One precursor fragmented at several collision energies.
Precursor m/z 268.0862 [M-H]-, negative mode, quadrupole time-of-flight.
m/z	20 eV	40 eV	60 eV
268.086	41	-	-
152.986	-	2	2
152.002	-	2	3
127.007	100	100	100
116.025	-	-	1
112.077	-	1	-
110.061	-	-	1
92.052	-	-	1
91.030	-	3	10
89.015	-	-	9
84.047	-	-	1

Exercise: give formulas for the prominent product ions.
127.007 C5H4ClN2-, 91.030 C5H3N2-
Formula:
C12H16ClN3O2
Q: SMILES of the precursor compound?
CC1(CO)CCCN1C(=O)Nc1cncc(Cl)c1
